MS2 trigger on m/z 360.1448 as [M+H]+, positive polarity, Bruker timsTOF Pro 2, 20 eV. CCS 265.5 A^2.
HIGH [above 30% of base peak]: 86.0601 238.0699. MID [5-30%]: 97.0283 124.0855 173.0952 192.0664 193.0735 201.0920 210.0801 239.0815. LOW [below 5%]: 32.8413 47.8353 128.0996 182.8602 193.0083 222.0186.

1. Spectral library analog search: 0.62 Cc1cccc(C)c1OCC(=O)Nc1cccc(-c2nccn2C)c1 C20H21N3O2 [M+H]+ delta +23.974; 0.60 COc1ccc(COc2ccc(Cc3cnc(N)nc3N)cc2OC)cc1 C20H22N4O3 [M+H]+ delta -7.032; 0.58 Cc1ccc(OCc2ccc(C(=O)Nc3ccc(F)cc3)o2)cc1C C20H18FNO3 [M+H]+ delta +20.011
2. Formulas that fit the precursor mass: C16H22FNO7 (-1.4 ppm), C19H21NO6 (+1.8 ppm), C12H22ClN9S (-9.0 ppm); 70 CHNOPSFCl formulas within 10 ppm
3. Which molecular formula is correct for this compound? C19H21NO6
4. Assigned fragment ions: 238.0699 C11H12NO5+, 193.0735 C10H11NO3+, 192.0664 C10H10NO3+, 97.0283 C5H5O2+, 86.0601 C4H8NO+
5. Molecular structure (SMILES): Cc1ccc(OCc2ccc(C(=O)N3CCOCC3C(=O)O)o2)c(C)c1
